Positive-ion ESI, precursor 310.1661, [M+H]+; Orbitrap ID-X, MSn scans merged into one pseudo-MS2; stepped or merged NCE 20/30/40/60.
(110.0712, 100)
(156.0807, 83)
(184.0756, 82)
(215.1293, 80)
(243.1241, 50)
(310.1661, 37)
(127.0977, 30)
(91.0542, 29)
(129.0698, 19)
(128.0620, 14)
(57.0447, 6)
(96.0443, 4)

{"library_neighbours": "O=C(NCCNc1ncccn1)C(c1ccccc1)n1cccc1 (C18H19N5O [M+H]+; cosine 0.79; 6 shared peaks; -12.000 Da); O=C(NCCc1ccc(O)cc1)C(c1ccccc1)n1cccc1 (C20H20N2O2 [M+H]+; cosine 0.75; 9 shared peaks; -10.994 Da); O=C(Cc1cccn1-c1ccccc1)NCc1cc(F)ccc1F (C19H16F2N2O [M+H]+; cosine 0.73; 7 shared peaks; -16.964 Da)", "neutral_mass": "309.1590", "candidate_formulas": "C17H19N5O (-0.4 ppm), C17H27NS2 (+1.1 ppm), C9H21ClFN9 (-1.4 ppm), C9H23N7O3S (+1.7 ppm), C14H25F2NO2S (+4.6 ppm); 11 CHNOPSFCl formulas within 5 ppm", "formula": "C17H19N5O", "smiles": "n1(C)cnc(CCNC(=O)C(c2ccccc2)n2cccc2)n1"}
